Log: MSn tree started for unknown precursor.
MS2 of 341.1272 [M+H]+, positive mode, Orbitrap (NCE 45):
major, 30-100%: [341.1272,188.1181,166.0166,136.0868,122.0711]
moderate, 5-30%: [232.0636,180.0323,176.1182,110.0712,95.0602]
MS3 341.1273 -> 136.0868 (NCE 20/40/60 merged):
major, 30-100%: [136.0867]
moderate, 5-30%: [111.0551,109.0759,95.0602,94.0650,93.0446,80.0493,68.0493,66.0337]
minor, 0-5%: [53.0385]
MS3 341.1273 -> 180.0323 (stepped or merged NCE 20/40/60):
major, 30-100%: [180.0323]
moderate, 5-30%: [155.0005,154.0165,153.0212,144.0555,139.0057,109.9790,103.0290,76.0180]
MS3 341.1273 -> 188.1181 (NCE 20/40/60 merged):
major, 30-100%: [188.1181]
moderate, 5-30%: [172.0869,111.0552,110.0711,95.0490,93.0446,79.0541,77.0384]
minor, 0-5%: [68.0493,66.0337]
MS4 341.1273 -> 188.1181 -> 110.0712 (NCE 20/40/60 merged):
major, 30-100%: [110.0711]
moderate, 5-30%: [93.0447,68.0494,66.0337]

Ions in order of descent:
C17H18ClN6+ -(C10H8ClN3)-> C7H10N3+
C17H18ClN6+ -(C9H11N3)-> C8H7ClN3+
C17H18ClN6+ -(C6H4ClN3)-> C11H14N3+ -(C6H6)-> C5H8N3+
Candidate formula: C17H17ClN6. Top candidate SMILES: Cc1ccnc(N2CC3CN(c4ncc(C#N)cc4Cl)CC3C2)n1.
